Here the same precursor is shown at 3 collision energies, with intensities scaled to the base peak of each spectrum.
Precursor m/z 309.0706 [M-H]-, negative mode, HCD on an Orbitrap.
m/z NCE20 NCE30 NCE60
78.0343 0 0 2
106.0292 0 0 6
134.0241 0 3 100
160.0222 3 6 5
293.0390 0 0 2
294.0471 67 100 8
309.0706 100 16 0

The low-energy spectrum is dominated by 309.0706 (C17H13N2O2S-), the high-energy spectrum by 134.0241 (C7H4NO2-).
Q: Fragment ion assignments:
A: 294.0471 C16H10N2O2S-; 134.0241 C7H4NO2-
Q: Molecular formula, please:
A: C17H14N2O2S
Q: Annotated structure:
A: COc1ccc(NC(=O)c2ccc(-c3ccsc3)nc2)cc1
Q: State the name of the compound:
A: N-(4-METHOXYPHENYL)-6-(THIOPHEN-3-YL)PYRIDINE-3-CARBOXAMIDE
